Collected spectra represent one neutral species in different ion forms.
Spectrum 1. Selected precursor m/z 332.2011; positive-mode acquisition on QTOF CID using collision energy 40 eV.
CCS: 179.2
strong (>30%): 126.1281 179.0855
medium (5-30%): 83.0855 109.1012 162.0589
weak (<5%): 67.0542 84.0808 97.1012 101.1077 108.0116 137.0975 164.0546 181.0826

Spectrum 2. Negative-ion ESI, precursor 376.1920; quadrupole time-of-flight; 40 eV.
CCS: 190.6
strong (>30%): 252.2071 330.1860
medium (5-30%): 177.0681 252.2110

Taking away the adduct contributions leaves 331.1938 from 332.2011 as [M+H]+; 331.1938 from 376.1920 as [M+HCOO]-.
Elemental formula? C15H29N3O3S. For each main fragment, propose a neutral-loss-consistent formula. from the [M+HCOO]- precursor, 330.1860 C15H28N3O3S-, 252.2071 C14H26N3O-. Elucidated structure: C1CCCC(CC(N)C(=O)NCC2CCN(S(C)(=O)=O)C2)C1.
